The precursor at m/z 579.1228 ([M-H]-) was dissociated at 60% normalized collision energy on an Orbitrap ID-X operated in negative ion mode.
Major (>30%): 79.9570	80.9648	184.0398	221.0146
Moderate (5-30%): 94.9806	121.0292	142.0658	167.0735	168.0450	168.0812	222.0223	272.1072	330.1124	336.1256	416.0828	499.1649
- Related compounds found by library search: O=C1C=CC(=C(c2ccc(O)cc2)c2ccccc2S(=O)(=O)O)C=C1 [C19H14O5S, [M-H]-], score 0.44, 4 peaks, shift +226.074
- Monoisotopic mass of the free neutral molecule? 580.1304
- What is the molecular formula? C32H24N2O7S
- Peak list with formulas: 272.1072 C19H14NO-; 222.0223 C10H8NO3S-; 221.0146 C10H7NO3S-; 168.0450 C11H6NO-; 142.0658 C10H8N-; 121.0292 C7H5O2-; 80.9648 HO3S-; 79.9570 O3S-
- What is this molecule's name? DRI-C21045
- What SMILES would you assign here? COC(=O)c1ccc(C(=O)Nc2ccc(-c3ccc(C(=O)Nc4cccc5cccc(S(=O)(=O)O)c45)cc3)cc2)cc1
